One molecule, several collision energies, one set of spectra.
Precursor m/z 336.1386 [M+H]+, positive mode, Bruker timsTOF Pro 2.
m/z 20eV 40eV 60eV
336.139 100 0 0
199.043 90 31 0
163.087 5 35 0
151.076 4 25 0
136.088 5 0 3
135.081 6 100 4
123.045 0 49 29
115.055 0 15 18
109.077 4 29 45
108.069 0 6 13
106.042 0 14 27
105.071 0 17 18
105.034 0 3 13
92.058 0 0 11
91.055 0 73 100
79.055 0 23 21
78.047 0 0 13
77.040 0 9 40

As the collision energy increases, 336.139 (C16H22N3O3S+) gives way to 91.055 (C7H7+) as the dominant ion.
{"formula": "C16H21N3O3S", "smiles": "CCOc1ccc(S(=O)(=O)N2Cc3c[nH]nc3C(C)C2)cc1C"}
